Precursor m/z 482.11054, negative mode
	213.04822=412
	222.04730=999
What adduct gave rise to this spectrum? [M+HCOO]-
Anyone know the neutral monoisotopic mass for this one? 437.1122
Q: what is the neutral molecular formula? C22H17F2N5OS
Structural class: Phenylpropanes
Substructures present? alcohol; nitrile; benzene ring; thiazole; aryl fluoride
Any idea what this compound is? Isavuconazole
Report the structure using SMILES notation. CC(c1nc(-c2ccc(C#N)cc2)cs1)C(O)(Cn1cncn1)c1cc(F)ccc1F
Instrument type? Orbitrap ID-X
CE: 20% (normalized)
